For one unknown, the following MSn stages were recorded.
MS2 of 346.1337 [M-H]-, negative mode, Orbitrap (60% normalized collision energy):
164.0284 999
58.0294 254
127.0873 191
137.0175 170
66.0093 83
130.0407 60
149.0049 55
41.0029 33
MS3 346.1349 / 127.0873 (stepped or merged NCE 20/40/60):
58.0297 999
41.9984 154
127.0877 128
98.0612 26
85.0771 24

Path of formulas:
C16H20N5O2S-, minus C10H9N3OS gives C6H11N2O-
Formula: C16H21N5O2S
Smiles: CC(=O)N1CCN(C(=O)CCNc2ncnc3scc(C)c23)CC1
